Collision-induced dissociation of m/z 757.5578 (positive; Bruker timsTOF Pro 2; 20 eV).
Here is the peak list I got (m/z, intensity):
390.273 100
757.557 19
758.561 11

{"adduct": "[2M+Na]+", "formula": "C20H37N3O3", "fragments": "390.273 C20H37N3NaO3+"}
